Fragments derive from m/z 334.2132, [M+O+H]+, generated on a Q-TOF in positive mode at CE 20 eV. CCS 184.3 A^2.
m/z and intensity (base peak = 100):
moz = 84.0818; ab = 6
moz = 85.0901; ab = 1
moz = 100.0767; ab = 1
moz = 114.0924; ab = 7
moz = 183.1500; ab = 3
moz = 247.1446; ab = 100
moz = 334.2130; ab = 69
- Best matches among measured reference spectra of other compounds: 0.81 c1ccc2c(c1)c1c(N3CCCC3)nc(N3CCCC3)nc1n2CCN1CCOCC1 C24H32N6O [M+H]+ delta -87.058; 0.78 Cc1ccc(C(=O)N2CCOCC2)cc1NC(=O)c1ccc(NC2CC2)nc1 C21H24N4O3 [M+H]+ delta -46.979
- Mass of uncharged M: 317.2103
- Formulas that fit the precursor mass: C18H27N3O2 (+2.1 ppm), C8H25F2N9O2 (+3.4 ppm), C13H27F4N3O (+6.3 ppm), C11H24FN9O (+7.0 ppm); 12 CHNOPSFCl formulas within 10 ppm
- What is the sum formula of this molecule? C18H27N3O2
- Fragment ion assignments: 247.1446 C14H19N2O2+, 114.0924 C6H12NO+, 84.0818 C5H10N+
- What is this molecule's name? 3-ethyl-5-[(2S,4S)-4-methoxy-2-[(pyrrolidin-1-yl)methyl]pyrrolidine-1-carbonyl]pyridine
- Give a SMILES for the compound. CCc1cncc(C(=O)N2CC(OC)CC2CN2CCCC2)c1
